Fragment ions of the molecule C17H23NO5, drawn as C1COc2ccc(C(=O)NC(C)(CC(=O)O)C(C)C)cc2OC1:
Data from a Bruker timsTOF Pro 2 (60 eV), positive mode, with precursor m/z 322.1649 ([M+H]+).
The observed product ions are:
INTENSE (over 30%): [149.024 121.030 177.055 137.025 107.014]
MODERATE (5 to 30%): [93.071 77.040 93.035 109.029 91.056 149.061 136.016 103.056 81.035 95.050 121.066 151.076]
CCS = 178.3
